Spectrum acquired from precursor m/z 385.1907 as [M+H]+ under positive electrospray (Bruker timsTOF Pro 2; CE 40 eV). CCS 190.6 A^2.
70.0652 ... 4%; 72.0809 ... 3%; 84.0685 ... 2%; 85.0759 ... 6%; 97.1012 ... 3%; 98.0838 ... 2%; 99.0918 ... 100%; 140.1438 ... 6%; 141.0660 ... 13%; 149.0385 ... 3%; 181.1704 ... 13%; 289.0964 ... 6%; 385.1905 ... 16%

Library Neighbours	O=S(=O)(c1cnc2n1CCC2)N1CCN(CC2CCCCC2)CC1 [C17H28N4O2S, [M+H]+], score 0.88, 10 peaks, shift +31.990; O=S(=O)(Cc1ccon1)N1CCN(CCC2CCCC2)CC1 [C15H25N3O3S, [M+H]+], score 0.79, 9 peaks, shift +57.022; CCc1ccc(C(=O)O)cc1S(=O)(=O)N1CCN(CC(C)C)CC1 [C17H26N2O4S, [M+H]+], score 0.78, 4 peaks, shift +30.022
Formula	C17H28N4O4S
Rdbe	6
Smiles	Cn1cc(S(=O)(=O)N2CCN(CC3CCCCC3)CC2)c(=O)n(C)c1=O
